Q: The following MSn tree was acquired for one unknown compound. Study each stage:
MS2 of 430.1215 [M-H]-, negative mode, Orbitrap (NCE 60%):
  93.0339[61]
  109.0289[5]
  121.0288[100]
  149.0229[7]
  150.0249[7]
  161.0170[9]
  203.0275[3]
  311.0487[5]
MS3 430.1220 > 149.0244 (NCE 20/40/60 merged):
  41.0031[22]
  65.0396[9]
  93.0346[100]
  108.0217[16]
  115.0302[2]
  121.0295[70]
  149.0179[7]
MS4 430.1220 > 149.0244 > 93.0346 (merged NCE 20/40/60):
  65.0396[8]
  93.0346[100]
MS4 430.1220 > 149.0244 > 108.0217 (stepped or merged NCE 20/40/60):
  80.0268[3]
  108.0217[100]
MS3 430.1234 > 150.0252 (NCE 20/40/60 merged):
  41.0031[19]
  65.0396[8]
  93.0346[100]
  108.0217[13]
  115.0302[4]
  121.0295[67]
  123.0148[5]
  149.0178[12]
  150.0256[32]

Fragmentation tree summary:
C24H20N3O3S- -(C16H15N3S)-> C8H5O3- -(C2O2)-> C6H5O-
C24H20N3O3S- -(C16H15N3S)-> C8H5O3- -(C2HO)-> C6H4O2-
C24H20N3O3S- -(C17H14NO3)-> C7H6N2S-
Question: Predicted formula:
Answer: C24H21N3O3S
Question: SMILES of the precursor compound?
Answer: N#Cc1c(NC(=O)C2COc3ccccc3O2)sc2c1CCN(Cc1ccccc1)C2
